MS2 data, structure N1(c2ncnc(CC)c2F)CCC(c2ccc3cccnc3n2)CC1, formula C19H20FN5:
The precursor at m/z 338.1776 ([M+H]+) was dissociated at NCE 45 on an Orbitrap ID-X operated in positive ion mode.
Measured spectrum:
131.060;4 <C8H7N2+>
132.068;8
169.076;3 <C11H9N2+>
171.092;29 <C11H11N2+>
183.092;3 <C12H11N2+>
187.111;3 <C11H13N3+>
195.092;4 <C13H11N2+>
197.108;100 <C13H13N2+>
207.117;7
275.130;3 <C17H15N4+>
295.136;3 <C17H16FN4+>
318.172;27 <C19H20N5+>
338.178;15 <C19H21FN5+>
